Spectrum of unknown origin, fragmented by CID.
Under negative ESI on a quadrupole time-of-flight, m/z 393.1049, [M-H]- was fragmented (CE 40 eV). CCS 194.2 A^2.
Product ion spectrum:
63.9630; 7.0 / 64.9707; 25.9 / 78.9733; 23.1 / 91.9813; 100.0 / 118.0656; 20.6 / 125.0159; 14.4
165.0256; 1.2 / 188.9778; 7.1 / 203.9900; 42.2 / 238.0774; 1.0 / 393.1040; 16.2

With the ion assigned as [M-H]-, the free molecule has mass 393.1049 + 1.0073 = 394.1122.
186 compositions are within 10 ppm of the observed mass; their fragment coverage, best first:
C14H20F2N4O5S -0.2 ppm, 100%
C11H23N8O2PS2 -0.3 ppm, 100%
C19H23ClN2O3S +1.0 ppm, 100%
Equal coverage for C19H23ClN2O3S and C14H20F2N4O5S in the MS/MS; the formula we report is C19H23ClN2O3S (+1.0 ppm, RDBE 9).
Fragment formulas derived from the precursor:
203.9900 C7H7ClNO2S-, loss of C12H15NO
188.9778 C7H6ClO2S-, loss of C12H16N2O
125.0159 C7H6Cl-, loss of C12H16N2O3S
118.0656 C8H8N-, loss of C11H14ClNO3S
91.9813 CH2NO2S-, loss of C18H20ClNO
78.9733 HNO2S-, loss of C19H21ClNO
64.9707 HO2S-, loss of C19H21ClN2O
63.9630 O2S-, loss of C19H22ClN2O
Q: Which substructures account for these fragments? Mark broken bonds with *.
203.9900 *NS(=O)(=O)Cc1cccc(Cl)c1
188.9778 *S(=O)(=O)Cc1cccc(Cl)c1
125.0159 *Cc1cccc(Cl)c1
118.0656 *NCC(*)c1ccccc1
Formula C19H23ClN2O3S - structure C(NS(=O)(=O)Cc1cccc(Cl)c1)C(c1ccccc1)N1CCOCC1.
